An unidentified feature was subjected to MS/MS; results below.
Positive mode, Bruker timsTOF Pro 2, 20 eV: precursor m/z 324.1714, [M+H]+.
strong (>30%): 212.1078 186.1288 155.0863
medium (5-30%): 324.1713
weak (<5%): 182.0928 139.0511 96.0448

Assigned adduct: [M+H]+. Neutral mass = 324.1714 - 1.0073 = 323.1641 Da.
Of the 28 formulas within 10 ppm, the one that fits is C19H21N3O2 (+2.3 ppm, RDBE 11).
My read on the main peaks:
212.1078 C14H14NO+, loss of C5H8N2O
186.1288 C13H16N+, loss of C6H6N2O2
182.0928 C8H12N3O2+, loss of C11H10
155.0863 C12H11+, loss of C7H11N3O2
What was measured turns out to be Cc1cc(CNC(=O)N(C)CCc2cccc3ccccc23)on1, i.e. C19H21N3O2.
